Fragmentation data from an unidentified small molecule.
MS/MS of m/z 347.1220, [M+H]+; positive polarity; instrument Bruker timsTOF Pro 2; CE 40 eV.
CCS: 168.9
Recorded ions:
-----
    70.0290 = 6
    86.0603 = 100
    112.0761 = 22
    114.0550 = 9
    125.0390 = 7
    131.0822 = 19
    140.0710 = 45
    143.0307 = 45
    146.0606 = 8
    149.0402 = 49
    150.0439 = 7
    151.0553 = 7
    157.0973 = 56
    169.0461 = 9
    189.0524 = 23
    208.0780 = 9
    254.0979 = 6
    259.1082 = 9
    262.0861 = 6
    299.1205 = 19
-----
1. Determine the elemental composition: C15H17F3N2O4
2. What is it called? 4-{2-[2-(trifluoromethyl)phenoxy]propanoyl}morpholine-2-carboxamide
3. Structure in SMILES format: c1ccc(C(F)(F)F)c(OC(C)C(=O)N2CCOC(C(N)=O)C2)c1
